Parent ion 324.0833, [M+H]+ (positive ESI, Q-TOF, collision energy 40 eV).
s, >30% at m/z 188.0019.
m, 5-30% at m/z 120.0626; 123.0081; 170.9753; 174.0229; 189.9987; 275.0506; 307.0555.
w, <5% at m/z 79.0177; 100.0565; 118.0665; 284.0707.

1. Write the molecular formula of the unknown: C11H15F2N3O4S
2. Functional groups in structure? amide, secondary amine, sulfonamide, piperidine, furan
3. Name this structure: N-(4,4-difluoropiperidin-3-yl)-5-methyl-4-sulfamoylfuran-2-carboxamide
4. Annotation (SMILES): Cc1oc(C(=O)NC2CNCCC2(F)F)cc1S(N)(=O)=O
